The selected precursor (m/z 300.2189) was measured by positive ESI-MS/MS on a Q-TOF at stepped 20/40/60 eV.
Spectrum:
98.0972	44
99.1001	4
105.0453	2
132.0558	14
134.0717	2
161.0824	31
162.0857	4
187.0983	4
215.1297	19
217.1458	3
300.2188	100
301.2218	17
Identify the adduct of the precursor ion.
[M+H]+
Deduce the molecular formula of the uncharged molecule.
C17H25N5
Compound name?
1-[(1-{2-methyl-7H-pyrrolo[2,3-d]pyrimidin-4-yl}pyrrolidin-3-yl)methyl]piperidine
Output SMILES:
Cc1nc(N2CCC(CN3CCCCC3)C2)c2cc[nH]c2n1
